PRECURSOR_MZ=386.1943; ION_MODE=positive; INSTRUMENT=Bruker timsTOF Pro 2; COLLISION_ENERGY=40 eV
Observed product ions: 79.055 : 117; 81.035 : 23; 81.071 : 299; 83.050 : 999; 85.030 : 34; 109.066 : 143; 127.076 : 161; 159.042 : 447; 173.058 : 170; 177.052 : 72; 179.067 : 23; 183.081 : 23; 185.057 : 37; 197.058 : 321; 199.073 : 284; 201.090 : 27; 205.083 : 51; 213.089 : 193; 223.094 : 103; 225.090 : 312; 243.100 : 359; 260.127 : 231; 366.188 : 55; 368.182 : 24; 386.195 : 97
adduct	[M+H]+
neutral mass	385.1865
precursor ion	C20H27F3NO3+
formula	C20H26F3NO3
groups	amide, benzene ring, trifluoromethyl
smiles	O=C(CCC1CCOC1)NCC1(c2cccc(C(F)(F)F)c2)CCOCC1
name	3-(oxolan-3-yl)-N-({4-[3-(trifluoromethyl)phenyl]oxan-4-yl}methyl)propanamide
